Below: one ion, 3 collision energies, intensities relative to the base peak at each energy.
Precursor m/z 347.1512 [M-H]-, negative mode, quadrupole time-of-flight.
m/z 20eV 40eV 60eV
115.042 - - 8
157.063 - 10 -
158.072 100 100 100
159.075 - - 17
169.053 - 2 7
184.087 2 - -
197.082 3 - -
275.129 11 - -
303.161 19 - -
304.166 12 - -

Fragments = 303.161 C19H19N4-, 275.129 C17H15N4-, 158.072 C9H8N3-
Formula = C20H20N4O2
Smiles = Cc1ccccc1C(C(=O)O)N1CCn2c(nnc2-c2ccccc2)C1
